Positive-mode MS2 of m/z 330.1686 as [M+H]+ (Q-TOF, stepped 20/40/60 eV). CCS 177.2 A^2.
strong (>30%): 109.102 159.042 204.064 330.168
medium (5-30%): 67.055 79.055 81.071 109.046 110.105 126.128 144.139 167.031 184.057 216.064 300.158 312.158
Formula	C17H22F3NO2
Groups	amide, benzene ring, trifluoromethyl
Smiles	CC1CC(CCNC(=O)Cc2cccc(C(F)(F)F)c2)CCO1
